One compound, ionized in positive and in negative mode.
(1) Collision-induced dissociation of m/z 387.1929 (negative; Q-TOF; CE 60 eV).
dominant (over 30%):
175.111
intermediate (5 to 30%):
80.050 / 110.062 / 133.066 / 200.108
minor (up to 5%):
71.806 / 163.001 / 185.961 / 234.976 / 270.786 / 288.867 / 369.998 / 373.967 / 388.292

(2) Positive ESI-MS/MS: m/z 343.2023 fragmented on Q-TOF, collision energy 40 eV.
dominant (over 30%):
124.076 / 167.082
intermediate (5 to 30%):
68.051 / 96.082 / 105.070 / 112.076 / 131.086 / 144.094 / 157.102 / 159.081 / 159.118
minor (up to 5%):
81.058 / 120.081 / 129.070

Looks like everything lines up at 342.1947 from 387.1929 as [M+HCOO]-; 342.1950 from 343.2023 as [M+H]+ neutral.
1. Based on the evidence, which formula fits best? C20H26N2O3
2. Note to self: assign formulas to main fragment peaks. from the [M+H]+ precursor, 167.082 C8H11N2O2+, 159.081 C11H11O+, 131.086 C10H11+, 124.076 C7H10NO+, 105.070 C8H9+
3. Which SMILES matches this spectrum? CCc1onc(C)c1CNC(=O)C1CCCOC1c1ccc(C)cc1
